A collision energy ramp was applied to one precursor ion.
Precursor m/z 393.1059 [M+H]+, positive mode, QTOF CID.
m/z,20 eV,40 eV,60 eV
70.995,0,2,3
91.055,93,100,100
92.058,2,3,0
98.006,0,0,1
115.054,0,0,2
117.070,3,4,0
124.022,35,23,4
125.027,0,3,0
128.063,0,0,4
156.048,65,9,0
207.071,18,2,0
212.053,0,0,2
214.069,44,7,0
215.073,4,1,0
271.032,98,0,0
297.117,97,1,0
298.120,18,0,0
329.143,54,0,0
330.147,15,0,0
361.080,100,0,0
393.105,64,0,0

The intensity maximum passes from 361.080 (C16H17N4O2S2+) at low energy to 91.055 (C7H7+) at high energy.
For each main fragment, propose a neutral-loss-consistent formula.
361.080 C16H17N4O2S2+; 156.048 C7H10NOS+; 124.022 C6H6NS+; 91.055 C7H7+
Top-ranked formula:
C17H20N4O3S2
Candidate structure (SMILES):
O(C)C(C)c1nc(CS(=O)(=O)c2nnc(C)n2Cc2ccccc2)cs1
